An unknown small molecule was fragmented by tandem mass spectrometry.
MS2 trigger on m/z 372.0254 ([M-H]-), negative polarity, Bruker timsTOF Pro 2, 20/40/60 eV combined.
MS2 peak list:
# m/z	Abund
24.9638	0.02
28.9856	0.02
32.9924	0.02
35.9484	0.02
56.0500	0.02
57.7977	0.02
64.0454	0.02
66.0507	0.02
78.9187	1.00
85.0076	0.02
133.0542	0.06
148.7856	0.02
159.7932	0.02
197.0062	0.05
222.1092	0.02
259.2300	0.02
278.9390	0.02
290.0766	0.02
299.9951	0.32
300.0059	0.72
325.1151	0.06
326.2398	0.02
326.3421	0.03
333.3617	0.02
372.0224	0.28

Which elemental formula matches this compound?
C15H17BrFNO4
Which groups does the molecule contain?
carboxylic acid, amide, benzene ring, aryl fluoride, aryl bromide
Resolved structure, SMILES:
O=C(O)CCN(CC1CCCO1)C(=O)c1cc(F)cc(Br)c1
